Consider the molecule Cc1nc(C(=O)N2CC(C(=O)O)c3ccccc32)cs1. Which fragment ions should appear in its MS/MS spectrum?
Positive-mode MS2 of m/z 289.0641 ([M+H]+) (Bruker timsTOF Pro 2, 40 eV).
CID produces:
126.002 (Intensität 100), 118.066 (Intensität 16), 98.007 (Intensität 14), 84.975 (Intensität 4), 91.055 (Intensität 2)
